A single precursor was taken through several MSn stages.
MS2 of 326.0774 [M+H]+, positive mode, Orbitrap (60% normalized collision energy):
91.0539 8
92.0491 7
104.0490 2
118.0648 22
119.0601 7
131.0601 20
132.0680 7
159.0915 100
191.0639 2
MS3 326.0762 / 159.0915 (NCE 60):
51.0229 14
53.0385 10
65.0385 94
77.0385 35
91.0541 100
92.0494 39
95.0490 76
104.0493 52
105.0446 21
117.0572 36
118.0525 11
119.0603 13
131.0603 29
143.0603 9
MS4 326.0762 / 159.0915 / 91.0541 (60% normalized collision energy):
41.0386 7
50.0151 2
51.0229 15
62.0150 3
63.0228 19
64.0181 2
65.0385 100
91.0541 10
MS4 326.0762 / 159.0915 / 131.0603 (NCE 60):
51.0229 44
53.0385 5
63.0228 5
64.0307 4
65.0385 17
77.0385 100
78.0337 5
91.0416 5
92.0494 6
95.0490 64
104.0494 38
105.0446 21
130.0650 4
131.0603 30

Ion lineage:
C17H16N3S2+, minus C7H5NS2 gives C10H11N2+, minus C2H4 gives C8H7N2+
{"formula": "C17H15N3S2", "smiles": "CCn1c(CSc2nc3ccccc3s2)nc2ccccc21"}
